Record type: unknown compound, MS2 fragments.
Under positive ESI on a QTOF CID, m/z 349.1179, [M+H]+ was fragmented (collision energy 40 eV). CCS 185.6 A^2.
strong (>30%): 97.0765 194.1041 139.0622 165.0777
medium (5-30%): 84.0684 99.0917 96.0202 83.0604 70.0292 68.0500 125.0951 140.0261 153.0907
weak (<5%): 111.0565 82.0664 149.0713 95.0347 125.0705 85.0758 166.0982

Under [M+H]+, neutral M equals 349.1179 - 1.0073 = 348.1106 Da.
formula_candidates=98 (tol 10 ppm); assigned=C15H17ClN6O2; error=+1.4 ppm; rdbe=10
Given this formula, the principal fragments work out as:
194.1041 C8H12N5O+, loss of C7H6ClNO
165.0777 C7H9N4O+, loss of C8H9ClN2O
139.0622 C5H7N4O+, loss of C10H11ClN2O
97.0765 C5H9N2+, loss of C10H9ClN4O2
84.0684 C4H8N2+, loss of C11H10ClN4O2
Proposed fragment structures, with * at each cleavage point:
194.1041 *CN1CCN(C(=O)c2c[nH]nn2)CC1
165.0777 *CCN(CC*)C(=O)c1c[nH]nn1
97.0765 *CN1CCN(*)CC1
84.0684 *N1CCN(*)CC1
These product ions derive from O=C(c1c[nH]nn1)N1CCN(CC(=O)Nc2ccccc2Cl)CC1, molecular formula C15H17ClN6O2.
